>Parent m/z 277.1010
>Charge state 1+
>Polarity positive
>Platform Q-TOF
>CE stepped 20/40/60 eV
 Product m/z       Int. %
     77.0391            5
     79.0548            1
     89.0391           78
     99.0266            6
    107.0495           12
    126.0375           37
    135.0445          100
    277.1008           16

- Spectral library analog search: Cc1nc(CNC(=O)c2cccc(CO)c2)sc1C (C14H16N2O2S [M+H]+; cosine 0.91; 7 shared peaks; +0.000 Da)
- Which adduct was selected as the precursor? [M+H]+
- Formula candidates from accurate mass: C14H16N2O2S (+1.7 ppm), C9H17ClN6S (+4.8 ppm), C8H19Cl2FN4O (+6.3 ppm), C6H15ClF2N6O2 (+8.7 ppm); 36 CHNOPSFCl formulas within 10 ppm
- Elemental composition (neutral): C14H16N2O2S
- Proposed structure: CCc1cnc(CNC(=O)c2cccc(CO)c2)s1
